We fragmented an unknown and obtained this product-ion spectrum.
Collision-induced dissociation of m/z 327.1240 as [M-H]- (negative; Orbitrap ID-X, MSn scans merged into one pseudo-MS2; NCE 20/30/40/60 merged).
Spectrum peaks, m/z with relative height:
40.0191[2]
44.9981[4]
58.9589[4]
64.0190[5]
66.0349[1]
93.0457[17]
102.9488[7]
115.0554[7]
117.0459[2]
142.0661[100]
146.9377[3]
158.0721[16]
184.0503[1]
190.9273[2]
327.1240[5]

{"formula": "C20H16N4O", "groups": "amide, benzene ring, pyridine, pyrazole", "smiles": "Cc1c(C(=O)Nc2ccc3ccccc3c2)cnn1-c1ccccn1", "name": "5-methyl-N-(2-naphthyl)-1-(2-pyridinyl)-1H-pyrazole-4-carboxamide"}
